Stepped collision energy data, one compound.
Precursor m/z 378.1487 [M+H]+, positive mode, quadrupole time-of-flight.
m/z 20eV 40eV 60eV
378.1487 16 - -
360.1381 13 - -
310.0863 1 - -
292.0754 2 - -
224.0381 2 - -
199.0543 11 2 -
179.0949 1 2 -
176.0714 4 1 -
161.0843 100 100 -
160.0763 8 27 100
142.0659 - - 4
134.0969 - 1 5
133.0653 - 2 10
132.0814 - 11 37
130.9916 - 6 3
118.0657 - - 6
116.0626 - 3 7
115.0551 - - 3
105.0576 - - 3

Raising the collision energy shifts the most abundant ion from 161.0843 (C10H11NO+) to 160.0763 (C10H10NO+).
fragments	360.1381 C18H22N3O3S+; 161.0843 C10H11NO+; 160.0763 C10H10NO+; 132.0814 C9H10N+
formula	C18H23N3O4S
smiles	S(=O)(=O)(c1cnn(C2CCCC2)c1)N(C)c1cccc(CCC(=O)O)c1
